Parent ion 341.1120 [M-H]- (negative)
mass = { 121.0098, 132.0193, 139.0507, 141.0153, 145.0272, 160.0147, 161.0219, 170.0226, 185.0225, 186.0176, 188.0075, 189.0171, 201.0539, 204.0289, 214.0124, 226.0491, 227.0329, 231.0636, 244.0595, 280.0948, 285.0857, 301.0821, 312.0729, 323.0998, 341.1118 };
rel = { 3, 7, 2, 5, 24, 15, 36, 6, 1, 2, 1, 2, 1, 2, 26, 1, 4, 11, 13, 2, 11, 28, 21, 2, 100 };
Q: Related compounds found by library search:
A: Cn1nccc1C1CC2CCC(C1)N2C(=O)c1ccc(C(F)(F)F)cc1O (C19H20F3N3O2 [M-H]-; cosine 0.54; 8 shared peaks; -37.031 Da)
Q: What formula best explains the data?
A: C16H17F3N2O3
Q: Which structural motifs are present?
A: amide, lactam, benzene ring, trifluoromethyl
Q: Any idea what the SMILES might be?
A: C(C=C)Oc1ccc(C(F)(F)F)cc1C(=O)NC1CCC(=O)NC1
Q: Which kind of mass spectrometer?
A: Bruker timsTOF Pro 2
Q: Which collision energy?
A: stepped 20/40/60 eV
Q: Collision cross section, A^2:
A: 177.6
